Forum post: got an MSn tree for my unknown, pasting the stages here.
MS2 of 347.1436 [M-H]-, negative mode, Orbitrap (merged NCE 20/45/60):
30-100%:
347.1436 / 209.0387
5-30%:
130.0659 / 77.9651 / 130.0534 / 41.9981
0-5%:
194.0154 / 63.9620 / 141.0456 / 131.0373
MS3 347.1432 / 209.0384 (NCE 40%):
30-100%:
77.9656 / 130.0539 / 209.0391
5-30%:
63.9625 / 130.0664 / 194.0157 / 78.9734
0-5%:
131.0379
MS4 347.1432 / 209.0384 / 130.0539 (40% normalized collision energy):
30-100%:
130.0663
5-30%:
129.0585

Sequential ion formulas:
C18H23N2O3S-, minus C9H14O gives C9H9N2O2S-
Q: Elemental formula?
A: C18H24N2O3S
Q: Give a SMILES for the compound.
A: Cn1cc(S(=O)(=O)NC(=O)CCCC2CCCC2)c2ccccc21
